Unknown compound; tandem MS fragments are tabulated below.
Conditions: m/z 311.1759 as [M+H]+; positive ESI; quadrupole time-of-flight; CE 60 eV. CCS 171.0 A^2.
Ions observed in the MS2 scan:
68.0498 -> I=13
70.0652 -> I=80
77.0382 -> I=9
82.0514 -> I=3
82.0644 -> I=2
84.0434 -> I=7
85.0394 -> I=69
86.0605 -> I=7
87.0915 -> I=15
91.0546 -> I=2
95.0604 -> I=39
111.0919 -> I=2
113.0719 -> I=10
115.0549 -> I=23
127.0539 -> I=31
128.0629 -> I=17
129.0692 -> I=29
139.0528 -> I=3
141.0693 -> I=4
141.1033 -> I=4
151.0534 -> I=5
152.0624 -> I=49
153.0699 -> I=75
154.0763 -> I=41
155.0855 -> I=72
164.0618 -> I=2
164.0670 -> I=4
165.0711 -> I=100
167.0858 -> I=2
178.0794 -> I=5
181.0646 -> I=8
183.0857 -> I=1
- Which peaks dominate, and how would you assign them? 165.0711 C13H9+, 155.0855 C12H11+, 153.0699 C12H9+, 85.0394 C3H5N2O+, 70.0652 C4H8N+
- Ion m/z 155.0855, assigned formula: C12H11+
- Which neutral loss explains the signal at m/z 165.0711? C6H14N2O2
- Diagnostic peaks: 70.0652 = pyrrolinium (proline/pyrrolidine immonium)
- Neutral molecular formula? C19H22N2O2
- RDBE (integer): 10
- Predicted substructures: amide, primary amine, benzene ring, pyrrolidine
- Which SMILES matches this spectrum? NC1CCN(C(=O)CCOc2ccccc2-c2ccccc2)C1
